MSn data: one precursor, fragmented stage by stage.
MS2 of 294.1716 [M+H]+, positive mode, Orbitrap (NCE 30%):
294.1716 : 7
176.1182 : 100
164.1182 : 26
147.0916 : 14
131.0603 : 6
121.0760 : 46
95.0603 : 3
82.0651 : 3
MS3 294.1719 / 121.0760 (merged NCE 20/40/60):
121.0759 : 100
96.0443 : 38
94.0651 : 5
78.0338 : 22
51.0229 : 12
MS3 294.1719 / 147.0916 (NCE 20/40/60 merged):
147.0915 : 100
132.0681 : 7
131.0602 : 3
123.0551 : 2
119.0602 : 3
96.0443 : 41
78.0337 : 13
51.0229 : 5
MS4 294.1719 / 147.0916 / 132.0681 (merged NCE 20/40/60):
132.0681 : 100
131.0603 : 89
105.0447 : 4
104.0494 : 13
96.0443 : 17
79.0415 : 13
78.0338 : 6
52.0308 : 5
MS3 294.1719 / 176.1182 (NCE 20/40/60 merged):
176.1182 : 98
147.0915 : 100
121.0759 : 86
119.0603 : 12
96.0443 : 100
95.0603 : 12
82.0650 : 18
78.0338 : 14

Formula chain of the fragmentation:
C17H20N5+, minus C10H11N3 gives C7H9N2+
C17H20N5+, minus C8H9N3 gives C9H11N2+, minus CH3 gives C8H8N2+
C17H20N5+, minus C7H6N2 gives C10H14N3+
Question: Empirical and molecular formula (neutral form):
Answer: C17H19N5
Question: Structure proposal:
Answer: C1CN(Cc2nc3ccccc3[nH]2)CCN1c1ccccn1
